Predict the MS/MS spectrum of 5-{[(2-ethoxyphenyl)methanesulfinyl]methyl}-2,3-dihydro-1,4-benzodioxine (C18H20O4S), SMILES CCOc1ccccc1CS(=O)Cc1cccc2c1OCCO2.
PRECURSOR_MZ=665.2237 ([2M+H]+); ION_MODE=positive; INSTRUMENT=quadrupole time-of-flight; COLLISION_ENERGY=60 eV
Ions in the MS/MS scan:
> 30 %:
135.081 [C9H11O+] 149.060 [C9H9O2+]
5–30 %:
91.055 [C7H7+] 107.086 [C8H11+] 206.038 220.018
≤ 5 %:
107.050 [C7H7O+]
Ion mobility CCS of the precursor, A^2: 247.3
